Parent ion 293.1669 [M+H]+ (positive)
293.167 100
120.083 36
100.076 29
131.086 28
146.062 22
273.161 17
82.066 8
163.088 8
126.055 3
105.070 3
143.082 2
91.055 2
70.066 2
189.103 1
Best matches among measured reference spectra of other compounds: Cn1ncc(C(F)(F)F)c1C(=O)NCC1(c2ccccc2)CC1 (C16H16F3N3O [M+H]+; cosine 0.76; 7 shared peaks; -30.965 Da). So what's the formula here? C16H21FN2O2. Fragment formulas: 273.161 C16H21N2O2+; 163.088 C6H12FN2O2+; 146.062 C6H9FNO2+; 126.055 C6H8NO2+; 120.083 C5H11FNO+; 105.070 C8H9+; 100.076 C5H10NO+; 82.066 C5H8N+. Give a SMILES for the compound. C1C(NC(=O)N2CCC(F)(CO)C2)CC1c1ccccc1. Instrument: Bruker timsTOF Pro 2. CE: 20 eV. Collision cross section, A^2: 178.3.
